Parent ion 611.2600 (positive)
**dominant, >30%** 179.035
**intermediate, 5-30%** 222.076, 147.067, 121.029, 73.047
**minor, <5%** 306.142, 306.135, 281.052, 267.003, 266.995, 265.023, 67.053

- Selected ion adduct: [2M+H]+
- What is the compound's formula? C16H19NO5
- Note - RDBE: 8
- 2D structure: O=C(O)COc1ccc(C(=O)N2CCOCC3(CC3)C2)cc1
- Instrument: Bruker timsTOF Pro 2
- Which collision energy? 60 eV
- Collision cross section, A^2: 233.3
